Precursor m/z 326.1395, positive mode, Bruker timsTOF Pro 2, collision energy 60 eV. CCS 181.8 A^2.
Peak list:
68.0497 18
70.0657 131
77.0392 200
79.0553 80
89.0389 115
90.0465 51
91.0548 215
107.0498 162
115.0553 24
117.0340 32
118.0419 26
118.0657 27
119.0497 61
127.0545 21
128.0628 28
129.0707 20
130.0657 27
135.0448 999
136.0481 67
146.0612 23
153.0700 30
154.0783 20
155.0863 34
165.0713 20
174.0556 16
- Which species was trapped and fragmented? [M+H]+
- Based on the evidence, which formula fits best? C19H19NO4
- Which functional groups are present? carboxylic acid; amide; benzene ring; pyrrolidine
- Proposed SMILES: O=C(O)c1cccc(CC(=O)N2CCC(Oc3ccccc3)C2)c1
- Molecule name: 3-[2-oxo-2-(3-phenoxypyrrolidin-1-yl)ethyl]benzoic acid
